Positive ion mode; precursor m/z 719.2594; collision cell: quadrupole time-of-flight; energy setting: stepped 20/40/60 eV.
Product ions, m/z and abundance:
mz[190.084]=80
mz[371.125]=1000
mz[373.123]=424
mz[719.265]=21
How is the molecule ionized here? [2M+Na]+. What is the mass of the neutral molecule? 348.1353. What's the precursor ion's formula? C34H42Cl2N8NaO4+. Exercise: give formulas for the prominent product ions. 190.084 C9H13NNaO2+. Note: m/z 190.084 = C9H13NNaO2+. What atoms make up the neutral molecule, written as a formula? C17H21ClN4O2. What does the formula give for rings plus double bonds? 9. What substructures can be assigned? amide; benzene ring; piperidine; imidazole; aryl chloride. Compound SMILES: CCC(=O)N1CCCC(C(=O)Nc2nc3cccc(Cl)c3n2C)C1.
